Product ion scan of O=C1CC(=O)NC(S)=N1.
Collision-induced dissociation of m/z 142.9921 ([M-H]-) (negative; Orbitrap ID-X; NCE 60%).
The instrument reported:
strong (>30%): 75.002 [CH3N2S-]
medium (5-30%): 41.014 [CHN2-] 57.975 [CNS-]
weak (<5%): 65.014 [C3HN2-]
